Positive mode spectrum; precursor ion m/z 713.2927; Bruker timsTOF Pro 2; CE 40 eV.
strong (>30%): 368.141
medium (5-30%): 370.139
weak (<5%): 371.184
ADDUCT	[2M+Na]+
FORMULA	C18H23N3O2S
